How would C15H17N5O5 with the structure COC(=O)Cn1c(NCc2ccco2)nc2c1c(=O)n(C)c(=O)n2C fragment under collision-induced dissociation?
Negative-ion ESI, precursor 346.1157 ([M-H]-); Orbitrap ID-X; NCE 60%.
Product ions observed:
161.0459, 8
178.0487, 11
203.0437, 14
204.0515, 54 C8H6N5O2-
206.0672, 14 C8H8N5O2-
218.0304, 14
218.0672, 85 C9H8N5O2-
219.0387, 7
232.0465, 18 C9H6N5O3-
233.0542, 100 C9H7N5O3-
234.0620, 33 C9H8N5O3-
244.0826, 8 C11H10N5O2-
